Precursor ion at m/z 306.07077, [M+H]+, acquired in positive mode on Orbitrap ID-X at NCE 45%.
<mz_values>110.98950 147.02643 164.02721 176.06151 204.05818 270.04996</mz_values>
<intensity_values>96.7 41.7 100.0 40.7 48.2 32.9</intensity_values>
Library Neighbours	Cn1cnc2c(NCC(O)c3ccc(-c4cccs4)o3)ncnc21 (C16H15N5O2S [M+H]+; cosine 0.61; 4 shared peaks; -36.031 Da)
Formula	C14H12FN3O2S
Fragments	270.04996 C14H9FN3S+, 176.06151 C9H7FN3+, 147.02643 C9H7S+
